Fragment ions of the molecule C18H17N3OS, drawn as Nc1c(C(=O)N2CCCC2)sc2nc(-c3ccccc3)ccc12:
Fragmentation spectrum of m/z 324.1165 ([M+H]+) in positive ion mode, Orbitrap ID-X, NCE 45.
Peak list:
Product m/z | Intensity
72.081 | 7
198.037 | 2
225.048 | 37
253.043 | 100
324.117 | 4
